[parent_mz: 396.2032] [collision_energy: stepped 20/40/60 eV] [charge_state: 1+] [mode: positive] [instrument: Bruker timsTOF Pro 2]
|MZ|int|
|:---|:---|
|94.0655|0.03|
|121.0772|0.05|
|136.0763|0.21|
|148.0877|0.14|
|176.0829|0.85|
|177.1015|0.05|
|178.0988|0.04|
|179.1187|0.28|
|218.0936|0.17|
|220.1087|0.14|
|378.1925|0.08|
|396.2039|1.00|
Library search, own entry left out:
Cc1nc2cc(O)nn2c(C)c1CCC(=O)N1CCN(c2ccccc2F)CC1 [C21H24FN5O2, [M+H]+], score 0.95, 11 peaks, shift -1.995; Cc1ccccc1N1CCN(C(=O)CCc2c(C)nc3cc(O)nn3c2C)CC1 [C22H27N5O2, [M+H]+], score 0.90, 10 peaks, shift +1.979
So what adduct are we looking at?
[M+H]+
Candidate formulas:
C21H25N5O3 (+0.5 ppm), C17H30FNO8 (+1.0 ppm), C15H31Cl2N7O (-2.0 ppm), C22H23F2N5 (+9.5 ppm); 63 CHNOPSFCl formulas within 10 ppm
Identify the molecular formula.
C21H25N5O3
Which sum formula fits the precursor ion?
C21H26N5O3+
What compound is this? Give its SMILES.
Cc1nc2cc(O)nn2c(C)c1CCC(=O)N1CCN(c2ccccc2O)CC1
